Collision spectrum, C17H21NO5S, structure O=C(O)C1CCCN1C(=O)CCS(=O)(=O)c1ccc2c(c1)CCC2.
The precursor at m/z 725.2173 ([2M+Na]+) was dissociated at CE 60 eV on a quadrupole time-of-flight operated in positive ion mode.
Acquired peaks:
192.064 112 <C8H11NNaO3+>,
277.049 47,
374.104 1000 <C17H21NNaO5S+>
